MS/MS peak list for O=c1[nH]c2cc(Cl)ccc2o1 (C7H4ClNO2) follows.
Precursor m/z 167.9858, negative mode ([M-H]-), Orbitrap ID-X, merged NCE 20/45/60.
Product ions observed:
strong: 167.9856 [C7H3ClNO2-]
medium: 132.0088 [C7H2NO2-]
weak: 76.0188
